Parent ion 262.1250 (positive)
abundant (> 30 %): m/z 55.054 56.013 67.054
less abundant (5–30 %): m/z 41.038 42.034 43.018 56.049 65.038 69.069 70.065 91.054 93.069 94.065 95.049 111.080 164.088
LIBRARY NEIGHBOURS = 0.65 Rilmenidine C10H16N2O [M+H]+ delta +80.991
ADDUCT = [M+H]+
NEUTRAL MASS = 261.1176
CANDIDATE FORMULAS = C12H17F2NO3 (+0.3 ppm), C7H18ClF2N5O (+3.6 ppm), C6H18F2N5O2P (+4.2 ppm), C15H16FNO2 (+4.7 ppm); 8 CHNOPSFCl formulas within 5 ppm
FORMULA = C12H17F2NO3
PRECURSOR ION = C12H18F2NO3+
FRAGMENTS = 164.088 C7H12F2NO+; 94.065 C6H8N+; 67.054 C5H7+; 56.013 C2H2NO+; 55.054 C4H7+
SMILES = CC1(C)OCC2CC21C(=O)N1CC(OC(F)F)C1
INSTRUMENT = Orbitrap ID-X
COLLISION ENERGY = NCE 60%
